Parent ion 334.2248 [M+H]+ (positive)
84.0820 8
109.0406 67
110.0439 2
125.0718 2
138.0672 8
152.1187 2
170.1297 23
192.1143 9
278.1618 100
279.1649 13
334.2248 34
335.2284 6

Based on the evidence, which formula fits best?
C17H27N5O2
What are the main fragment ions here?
278.1618 C13H20N5O2+; 170.1297 C8H16N3O+; 109.0406 C5H5N2O+
Identify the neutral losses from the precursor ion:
C4H8 (butene) to 278.1618
How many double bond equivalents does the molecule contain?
7
Structure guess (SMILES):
c1(C(=O)N2CCC(N3CCNC3=O)CC2)cc(C)n(C(C)(C)C)n1
Proposed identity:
1-[1-(1-tert-butyl-5-methyl-1H-pyrazole-3-carbonyl)piperidin-4-yl]imidazolidin-2-one
Instrument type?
Bruker timsTOF Pro 2
Collision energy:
20/40/60 eV combined
Collision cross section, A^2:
180.6
